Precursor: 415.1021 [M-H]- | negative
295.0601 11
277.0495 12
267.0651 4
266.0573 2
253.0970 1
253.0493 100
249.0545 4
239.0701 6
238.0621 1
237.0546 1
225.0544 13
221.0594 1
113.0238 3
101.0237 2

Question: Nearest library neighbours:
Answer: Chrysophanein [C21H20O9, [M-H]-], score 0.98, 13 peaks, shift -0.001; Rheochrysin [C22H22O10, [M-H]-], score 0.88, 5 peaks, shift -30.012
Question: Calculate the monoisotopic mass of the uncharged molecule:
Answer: 416.1107
Question: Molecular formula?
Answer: C21H20O9
Question: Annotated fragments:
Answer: 295.0601 C17H11O5-, 277.0495 C17H9O4-, 267.0651 C16H11O4-, 253.0493 C15H9O4-, 249.0545 C16H9O3-, 239.0701 C15H11O3-, 225.0544 C14H9O3-
Question: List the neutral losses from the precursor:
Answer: C6H10O5 (an anhydrohexose) to 253.0493
Question: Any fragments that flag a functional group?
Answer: 113.0238 = hexuronic-acid or hexose ring fragment
Question: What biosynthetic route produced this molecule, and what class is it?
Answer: Polyketides > Polycyclic aromatic polyketides > Anthraquinones and anthrones
Question: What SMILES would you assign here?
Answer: Cc1cc(O)c2c(c1)C(=O)c1cccc(OC3OC(CO)C(O)C(O)C3O)c1C2=O
Question: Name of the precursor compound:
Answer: Chrysophanol-8-O-beta-D-glucopyranoside
Question: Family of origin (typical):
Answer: Polygonaceae
Question: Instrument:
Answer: Orbitrap ID-X
Question: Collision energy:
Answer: merged NCE 15/20/60
